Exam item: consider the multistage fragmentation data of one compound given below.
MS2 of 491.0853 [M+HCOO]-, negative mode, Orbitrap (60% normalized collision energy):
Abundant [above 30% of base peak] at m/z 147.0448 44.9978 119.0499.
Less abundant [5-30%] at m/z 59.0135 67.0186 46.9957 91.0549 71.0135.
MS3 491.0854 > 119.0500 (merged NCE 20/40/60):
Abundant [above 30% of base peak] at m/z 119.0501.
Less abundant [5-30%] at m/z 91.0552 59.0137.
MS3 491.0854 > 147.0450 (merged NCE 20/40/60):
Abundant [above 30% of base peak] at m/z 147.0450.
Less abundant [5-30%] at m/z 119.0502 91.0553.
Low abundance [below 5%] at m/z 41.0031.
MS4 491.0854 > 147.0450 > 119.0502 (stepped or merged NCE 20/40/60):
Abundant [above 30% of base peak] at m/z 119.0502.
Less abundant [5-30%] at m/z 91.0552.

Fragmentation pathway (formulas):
C19H23O13S- -(C11H16O12S)-> C8H7O-
C19H23O13S- -(C10H16O11S)-> C9H7O2- -(CO)-> C8H7O-
Best-fit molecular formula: C18H22O11S
Superclass/class: Carbohydrates and carbohydrate conjugates
Proper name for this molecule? Paederoside
Structure, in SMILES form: CSC(=O)OCC1=CC2OC(=O)C3=COC(OC4OC(CO)C(O)C(O)C4O)C1C32
Most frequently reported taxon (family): Rubiaceae
